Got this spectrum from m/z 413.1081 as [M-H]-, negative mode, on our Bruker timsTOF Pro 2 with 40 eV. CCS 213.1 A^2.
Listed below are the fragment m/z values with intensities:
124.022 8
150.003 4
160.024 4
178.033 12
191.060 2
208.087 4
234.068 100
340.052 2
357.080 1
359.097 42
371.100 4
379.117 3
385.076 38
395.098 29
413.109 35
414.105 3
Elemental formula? C23H18N4O2S. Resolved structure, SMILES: O=C1CCSc2ccc(C(=O)Nc3cccc(-c4nc5ccccc5[nH]4)c3)cc2N1.
